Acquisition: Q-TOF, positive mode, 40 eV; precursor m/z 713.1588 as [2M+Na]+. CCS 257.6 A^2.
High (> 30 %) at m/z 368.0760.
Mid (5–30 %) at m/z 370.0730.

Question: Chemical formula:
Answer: C15H15ClF3N3O
Question: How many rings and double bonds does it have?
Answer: 8
